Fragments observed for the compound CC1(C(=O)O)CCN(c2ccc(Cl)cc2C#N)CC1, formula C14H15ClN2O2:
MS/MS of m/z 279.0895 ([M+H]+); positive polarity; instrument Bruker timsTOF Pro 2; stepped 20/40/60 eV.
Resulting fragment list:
279.0906: 999
165.0225: 312
233.0852: 225
216.0586: 106
138.0115: 74
181.0891: 69
163.0071: 54
261.0792: 49
